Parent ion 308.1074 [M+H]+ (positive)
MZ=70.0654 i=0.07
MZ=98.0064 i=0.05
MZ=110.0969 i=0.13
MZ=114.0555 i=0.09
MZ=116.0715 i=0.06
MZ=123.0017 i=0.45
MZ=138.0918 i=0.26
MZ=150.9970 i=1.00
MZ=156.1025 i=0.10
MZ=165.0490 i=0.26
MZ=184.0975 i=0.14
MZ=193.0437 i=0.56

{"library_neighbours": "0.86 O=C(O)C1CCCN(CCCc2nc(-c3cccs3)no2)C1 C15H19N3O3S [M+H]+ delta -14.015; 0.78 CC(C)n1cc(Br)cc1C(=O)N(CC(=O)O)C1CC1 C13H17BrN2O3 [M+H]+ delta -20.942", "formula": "C14H17N3O3S", "fragments": "193.0437 C9H9N2OS+, 150.9970 C6H3N2OS+, 123.0017 C5H3N2S+", "smiles": "O=C(O)C1CCCN1CCCc1nc(-c2cccs2)no1", "name": "(2R)-1-{3-[3-(thiophen-2-yl)-1,2,4-oxadiazol-5-yl]propyl}pyrrolidine-2-carboxylic acid", "instrument": "Bruker timsTOF Pro 2", "collision_energy": "40 eV", "ccs": "165.1"}
